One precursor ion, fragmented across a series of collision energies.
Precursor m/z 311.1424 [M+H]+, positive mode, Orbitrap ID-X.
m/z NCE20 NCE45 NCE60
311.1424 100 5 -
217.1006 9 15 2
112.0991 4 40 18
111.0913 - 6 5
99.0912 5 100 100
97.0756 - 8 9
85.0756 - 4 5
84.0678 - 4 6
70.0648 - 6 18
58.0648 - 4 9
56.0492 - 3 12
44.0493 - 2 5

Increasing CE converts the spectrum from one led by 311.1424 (C15H23N2O3S+) to one led by 99.0912 (C5H11N2+).
{"fragments": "217.1006 C9H17N2O2S+; 112.0991 C6H12N2+; 99.0912 C5H11N2+; 70.0648 C4H8N+; 56.0492 C3H6N+", "formula": "C15H22N2O3S", "smiles": "O=S(=O)(C1CC1)N1CCN(CCOc2ccccc2)CC1"}
